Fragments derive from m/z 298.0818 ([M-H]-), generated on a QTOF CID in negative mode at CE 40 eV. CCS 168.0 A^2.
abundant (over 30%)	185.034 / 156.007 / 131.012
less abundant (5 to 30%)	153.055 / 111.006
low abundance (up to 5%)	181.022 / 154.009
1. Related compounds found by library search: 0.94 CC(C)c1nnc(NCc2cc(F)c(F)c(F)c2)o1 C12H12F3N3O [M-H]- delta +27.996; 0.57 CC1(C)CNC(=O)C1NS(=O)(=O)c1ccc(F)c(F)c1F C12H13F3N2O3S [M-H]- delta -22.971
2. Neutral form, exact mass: 299.0882
3. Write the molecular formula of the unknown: C13H12F3N3O2
4. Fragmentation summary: 131.012 C6H2F3-
5. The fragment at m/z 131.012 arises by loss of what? C7H9N3O2
6. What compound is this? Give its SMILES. Fc1cc(CNc2nnc(C3CCCO3)o2)cc(F)c1F
